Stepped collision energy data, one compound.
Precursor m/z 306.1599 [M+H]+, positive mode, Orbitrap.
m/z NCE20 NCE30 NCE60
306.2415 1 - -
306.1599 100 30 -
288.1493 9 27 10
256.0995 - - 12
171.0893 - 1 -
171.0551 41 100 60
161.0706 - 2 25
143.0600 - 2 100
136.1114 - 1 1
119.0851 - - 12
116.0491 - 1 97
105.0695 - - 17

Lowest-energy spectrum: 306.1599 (C19H20N3O+) on top. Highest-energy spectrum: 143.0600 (C9H7N2+) on top.
FRAGMENTS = 288.1493 C19H18N3+, 256.0995 C18H12N2+, 171.0551 C10H7N2O+, 143.0600 C9H7N2+, 119.0851 C9H11+, 116.0491 C8H6N+, 105.0695 C8H9+
FORMULA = C19H19N3O
SMILES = Cc1cc(C)cc(C)c1NC(=O)c1cc2ccccc2nc1N
